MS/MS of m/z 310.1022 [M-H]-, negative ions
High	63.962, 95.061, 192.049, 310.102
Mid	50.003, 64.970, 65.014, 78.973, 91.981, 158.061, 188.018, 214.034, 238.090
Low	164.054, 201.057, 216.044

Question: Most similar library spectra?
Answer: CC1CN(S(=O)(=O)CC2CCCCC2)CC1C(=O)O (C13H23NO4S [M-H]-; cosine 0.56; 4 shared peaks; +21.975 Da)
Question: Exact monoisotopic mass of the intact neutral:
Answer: 311.1104
Question: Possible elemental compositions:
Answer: C15H19FNO3P (+2.6 ppm), C14H18FN3O2S (-2.9 ppm), C8H18ClN7O4 (-4.5 ppm); 20 CHNOPSFCl formulas within 5 ppm
Question: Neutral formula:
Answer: C14H18FN3O2S
Question: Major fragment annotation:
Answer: 95.061 C5H7N2-, 64.970 HO2S-, 63.962 O2S-
Question: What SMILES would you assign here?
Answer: n1c(C)cc(C)n1CCNS(=O)(=O)Cc1cccc(F)c1
Question: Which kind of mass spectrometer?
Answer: Orbitrap ID-X, MSn scans merged into one pseudo-MS2
Question: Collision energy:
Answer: merged NCE 20/30/40/60
